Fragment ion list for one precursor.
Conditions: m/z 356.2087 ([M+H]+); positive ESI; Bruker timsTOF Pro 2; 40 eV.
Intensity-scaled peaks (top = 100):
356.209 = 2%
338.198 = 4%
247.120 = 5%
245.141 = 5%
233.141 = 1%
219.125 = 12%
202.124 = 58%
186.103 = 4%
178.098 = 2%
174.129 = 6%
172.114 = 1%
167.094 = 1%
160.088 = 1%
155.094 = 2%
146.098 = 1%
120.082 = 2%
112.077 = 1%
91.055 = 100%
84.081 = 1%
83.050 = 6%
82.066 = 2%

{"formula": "C19H25N5O2", "smiles": "CNC(=O)Cn1cc(NC(=O)C2CN(Cc3ccccc3)CC2C)cn1", "name": "(3S,4S)-1-benzyl-4-methyl-N-{1-[(methylcarbamoyl)methyl]-1H-pyrazol-4-yl}pyrrolidine-3-carboxamide"}
